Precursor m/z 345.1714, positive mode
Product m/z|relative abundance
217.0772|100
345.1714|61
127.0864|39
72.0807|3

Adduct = [M+H]+
Formula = C18H21FN4O2
Fragments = 217.0772 C12H10FN2O+; 127.0864 C6H11N2O+
Smiles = Cc1nn(-c2ccc(F)cc2)c(C)c1C(=O)N1CC(=O)N(C)C(C)C1
Instrument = Orbitrap ID-X
Collision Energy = 20% (normalized)
